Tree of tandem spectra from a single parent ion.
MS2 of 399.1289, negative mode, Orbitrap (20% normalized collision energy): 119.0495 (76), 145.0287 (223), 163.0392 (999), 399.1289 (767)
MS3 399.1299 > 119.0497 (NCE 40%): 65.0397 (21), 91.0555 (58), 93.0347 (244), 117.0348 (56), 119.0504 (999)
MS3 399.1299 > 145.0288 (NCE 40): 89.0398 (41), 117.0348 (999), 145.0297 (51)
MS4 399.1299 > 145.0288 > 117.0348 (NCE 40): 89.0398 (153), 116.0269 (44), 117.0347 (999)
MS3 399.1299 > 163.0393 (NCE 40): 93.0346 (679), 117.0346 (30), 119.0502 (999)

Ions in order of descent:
C18H23O10- -(C10H16O9)-> C8H7O-
C18H23O10- -(C9H18O8)-> C9H5O2- -(CO)-> C8H5O-
C18H23O10- -(C9H16O7)-> C9H7O3-
- In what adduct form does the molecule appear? [M-H]-
- Which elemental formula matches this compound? C18H24O10
- So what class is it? Lipids and lipid-like molecules > Glycerolipids
- Which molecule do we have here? Regaloside A
- Deduced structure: O=C(C=Cc1ccc(O)cc1)OCC(O)COC1OC(CO)C(O)C(O)C1O
- Top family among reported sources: Liliaceae
